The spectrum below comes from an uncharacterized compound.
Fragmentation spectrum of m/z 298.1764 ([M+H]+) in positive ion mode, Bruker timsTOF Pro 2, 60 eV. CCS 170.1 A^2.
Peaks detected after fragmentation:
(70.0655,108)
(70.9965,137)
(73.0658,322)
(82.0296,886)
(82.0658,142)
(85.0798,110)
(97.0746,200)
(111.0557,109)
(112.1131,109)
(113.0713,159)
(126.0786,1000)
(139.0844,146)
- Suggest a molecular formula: C14H23N3O4
- What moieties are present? amide; alcohol
- Structure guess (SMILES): CC(C)c1nnc(COC2CN(C(=O)C(O)C(C)C)C2)o1
- Compound: (2R)-2-hydroxy-3-methyl-1-(3-{[5-(propan-2-yl)-1,3,4-oxadiazol-2-yl]methoxy}azetidin-1-yl)butan-1-one
